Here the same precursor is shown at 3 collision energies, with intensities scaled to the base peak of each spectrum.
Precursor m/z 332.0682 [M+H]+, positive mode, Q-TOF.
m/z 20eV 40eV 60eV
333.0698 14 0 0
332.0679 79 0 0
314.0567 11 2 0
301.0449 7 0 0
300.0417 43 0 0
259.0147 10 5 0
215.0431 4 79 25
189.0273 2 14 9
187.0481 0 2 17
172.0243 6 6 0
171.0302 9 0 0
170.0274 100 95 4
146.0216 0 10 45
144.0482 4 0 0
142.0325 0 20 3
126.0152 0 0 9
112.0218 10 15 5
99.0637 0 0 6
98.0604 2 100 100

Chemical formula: C13H12F3N3O2S. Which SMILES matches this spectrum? O(C)Cc1nc(C)c(C(=O)Nc2cc(C(F)(F)F)ccn2)s1.
